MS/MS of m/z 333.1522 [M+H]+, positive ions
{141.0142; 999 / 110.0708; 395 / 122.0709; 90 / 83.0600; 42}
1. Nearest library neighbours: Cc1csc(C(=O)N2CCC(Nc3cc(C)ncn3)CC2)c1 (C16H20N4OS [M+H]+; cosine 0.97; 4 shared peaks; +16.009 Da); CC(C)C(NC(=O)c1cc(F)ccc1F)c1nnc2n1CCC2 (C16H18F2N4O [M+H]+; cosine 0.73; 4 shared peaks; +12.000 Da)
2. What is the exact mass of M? 332.1449
3. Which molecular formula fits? C17H18F2N4O
4. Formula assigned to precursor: C17H19F2N4O+
5. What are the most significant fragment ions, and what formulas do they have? 141.0142 C7H3F2O+; 122.0709 C6H8N3+; 110.0708 C5H8N3+
6. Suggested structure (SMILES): Cc1cc(NC2CCN(C(=O)c3c(F)cccc3F)CC2)ncn1
7. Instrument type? Orbitrap ID-X
8. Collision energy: 60% (normalized)
